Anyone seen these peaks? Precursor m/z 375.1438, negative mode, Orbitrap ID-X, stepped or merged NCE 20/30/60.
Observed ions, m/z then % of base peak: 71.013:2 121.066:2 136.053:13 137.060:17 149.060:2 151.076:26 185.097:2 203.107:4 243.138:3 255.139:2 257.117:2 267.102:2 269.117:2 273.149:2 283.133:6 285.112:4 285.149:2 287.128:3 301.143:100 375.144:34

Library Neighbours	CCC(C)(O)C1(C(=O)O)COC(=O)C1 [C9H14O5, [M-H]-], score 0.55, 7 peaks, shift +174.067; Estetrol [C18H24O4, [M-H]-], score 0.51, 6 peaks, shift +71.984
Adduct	[M-H]-
Candidate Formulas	C9H17F5N10O (+1.0 ppm), C15H31Cl2FN2OS (-2.0 ppm), C20H24O7 (-3.0 ppm); 53 CHNOPSFCl formulas within 5 ppm
Formula	C20H24O7
Class	Lipids and lipid-like molecules > Prenol lipids > Terpene lactones
Groups	lactone; ketone; alcohol
Smiles	C1C2C(C)=CC(=O)C(O)C2(C)C2C3(O)OCC24C1OC(=O)CC4C(=C)C3O
Name	Ailanthone
Reported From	Ailanthus altissima
